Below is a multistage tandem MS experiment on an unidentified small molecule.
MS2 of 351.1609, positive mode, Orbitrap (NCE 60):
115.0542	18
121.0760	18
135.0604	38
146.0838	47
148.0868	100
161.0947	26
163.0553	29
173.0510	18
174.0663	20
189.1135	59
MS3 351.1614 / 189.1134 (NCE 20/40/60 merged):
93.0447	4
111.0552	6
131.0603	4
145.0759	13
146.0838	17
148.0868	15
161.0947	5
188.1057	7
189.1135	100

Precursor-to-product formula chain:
C20H20FN4O+, minus C10H7FO gives C10H13N4+
- Ion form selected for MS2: [M+H]+
- What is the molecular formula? C20H19FN4O
- Candidate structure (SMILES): Cc1cc(C)n(-c2ccc(NC(=O)C3CC3c3ccc(F)cc3)cn2)n1
